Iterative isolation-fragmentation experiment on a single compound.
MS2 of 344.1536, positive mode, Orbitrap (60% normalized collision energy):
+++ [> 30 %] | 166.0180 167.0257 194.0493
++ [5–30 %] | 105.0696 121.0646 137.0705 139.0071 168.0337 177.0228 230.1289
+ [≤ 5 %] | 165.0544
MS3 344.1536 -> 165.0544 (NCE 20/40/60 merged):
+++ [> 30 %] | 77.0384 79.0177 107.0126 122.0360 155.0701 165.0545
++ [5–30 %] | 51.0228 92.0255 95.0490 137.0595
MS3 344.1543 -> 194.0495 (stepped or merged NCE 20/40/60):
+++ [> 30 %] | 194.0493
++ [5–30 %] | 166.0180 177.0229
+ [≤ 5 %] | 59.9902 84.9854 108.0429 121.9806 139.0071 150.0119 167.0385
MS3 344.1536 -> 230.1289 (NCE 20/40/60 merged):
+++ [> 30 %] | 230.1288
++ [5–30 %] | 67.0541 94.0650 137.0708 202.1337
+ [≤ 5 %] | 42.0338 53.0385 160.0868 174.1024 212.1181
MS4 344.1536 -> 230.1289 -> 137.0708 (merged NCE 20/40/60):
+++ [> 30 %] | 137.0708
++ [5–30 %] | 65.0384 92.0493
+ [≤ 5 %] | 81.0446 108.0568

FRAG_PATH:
C17H22N5OS+ -(C10H14O)-> C7H8N5S+
Adduct: [M+H]+
Formula: C17H21N5OS
Name: 8-({2-[5-methyl-2-(propan-2-yl)phenoxy]ethyl}sulfanyl)-9H-purin-6-amine
Smiles: Cc1ccc(C(C)C)c(OCCSc2nc3ncnc(N)c3[nH]2)c1
